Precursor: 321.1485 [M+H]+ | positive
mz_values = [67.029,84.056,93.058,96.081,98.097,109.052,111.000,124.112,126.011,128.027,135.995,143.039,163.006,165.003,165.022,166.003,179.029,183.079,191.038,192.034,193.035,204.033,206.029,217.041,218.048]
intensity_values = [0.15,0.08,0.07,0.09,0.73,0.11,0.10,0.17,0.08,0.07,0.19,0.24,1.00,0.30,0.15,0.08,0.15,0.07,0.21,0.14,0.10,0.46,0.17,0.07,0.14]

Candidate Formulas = C8H19F3N6O4 (-2.4 ppm), C16H21ClN4O (+2.6 ppm), C16H20F4O2 (+4.0 ppm), C10H22F2N2O7 (+5.4 ppm), C16H26F2S2 (-9.9 ppm); 44 CHNOPSFCl formulas within 10 ppm
Formula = C16H21ClN4O
Fragments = 204.033 C10H7ClN3+; 163.006 C8H4ClN2+; 98.097 C6H12N+
Smiles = OCC(CN1CCCCC1)Nc1cnc2cc(Cl)ccc2n1
Instrument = Bruker timsTOF Pro 2
Collision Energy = 60 eV
Ccs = 175.7
